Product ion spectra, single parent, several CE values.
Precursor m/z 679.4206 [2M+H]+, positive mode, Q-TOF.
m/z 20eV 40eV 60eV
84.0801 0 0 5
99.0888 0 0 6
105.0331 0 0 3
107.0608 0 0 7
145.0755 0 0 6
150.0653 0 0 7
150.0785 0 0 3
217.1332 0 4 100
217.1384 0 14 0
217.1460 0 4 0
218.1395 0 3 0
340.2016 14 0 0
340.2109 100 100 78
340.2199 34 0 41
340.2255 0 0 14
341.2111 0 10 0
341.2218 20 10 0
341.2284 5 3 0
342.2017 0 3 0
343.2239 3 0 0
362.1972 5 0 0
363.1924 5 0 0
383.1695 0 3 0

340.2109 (C19H26N5O+) is most intense at low collision energy but is overtaken by 217.1332 (C13H17N2O+) at high collision energy.
1. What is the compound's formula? C19H25N5O
2. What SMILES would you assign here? CCN1CCN(c2ccc(C(=O)N3CCc4[nH]ncc4C3)cc2)CC1
